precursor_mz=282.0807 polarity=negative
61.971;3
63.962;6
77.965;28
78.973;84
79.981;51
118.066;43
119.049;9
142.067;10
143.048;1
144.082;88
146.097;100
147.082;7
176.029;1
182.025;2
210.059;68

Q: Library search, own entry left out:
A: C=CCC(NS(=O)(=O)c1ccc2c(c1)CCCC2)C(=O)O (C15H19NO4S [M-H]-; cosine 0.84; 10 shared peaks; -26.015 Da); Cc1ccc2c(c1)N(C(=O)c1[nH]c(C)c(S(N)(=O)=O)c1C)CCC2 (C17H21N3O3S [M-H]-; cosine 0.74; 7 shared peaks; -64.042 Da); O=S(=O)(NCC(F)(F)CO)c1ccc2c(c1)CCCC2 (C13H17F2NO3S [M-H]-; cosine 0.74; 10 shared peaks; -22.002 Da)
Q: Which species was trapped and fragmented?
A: [M-H]-
Q: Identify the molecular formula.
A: C13H17NO4S
Q: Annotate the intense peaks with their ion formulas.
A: 210.059 C10H12NO2S-; 79.981 H2NO2S-; 78.973 HNO2S-
Q: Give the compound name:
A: 3-(5,6,7,8-tetrahydronaphthalene-2-sulfonamido)propanoic acid
Q: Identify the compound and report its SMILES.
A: O=C(O)CCNS(=O)(=O)c1ccc2c(c1)CCCC2
Q: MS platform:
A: Bruker timsTOF Pro 2
Q: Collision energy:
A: 60 eV
Q: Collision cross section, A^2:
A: 165.3
